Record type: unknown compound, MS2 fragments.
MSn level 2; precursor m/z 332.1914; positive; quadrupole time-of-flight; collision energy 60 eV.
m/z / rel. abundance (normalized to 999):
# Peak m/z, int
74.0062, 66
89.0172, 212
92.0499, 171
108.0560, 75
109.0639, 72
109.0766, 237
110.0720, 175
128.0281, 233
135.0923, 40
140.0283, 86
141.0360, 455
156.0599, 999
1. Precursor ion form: [M+H]+
2. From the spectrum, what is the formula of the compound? C17H25N5S
3. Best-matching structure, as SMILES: CSc1nnc(CCCNc2cc(C)ccn2)n1C1CCCC1
